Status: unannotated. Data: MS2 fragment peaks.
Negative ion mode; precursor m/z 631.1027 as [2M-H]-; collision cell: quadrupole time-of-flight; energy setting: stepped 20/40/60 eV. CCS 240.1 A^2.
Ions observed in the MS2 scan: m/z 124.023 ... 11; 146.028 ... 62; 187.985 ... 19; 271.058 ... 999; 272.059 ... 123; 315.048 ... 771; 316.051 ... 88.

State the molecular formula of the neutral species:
C12H16N2O4S2
2D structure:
O=C(O)C1CCCN(S(=O)(=O)c2cnc(C3CC3)s2)C1
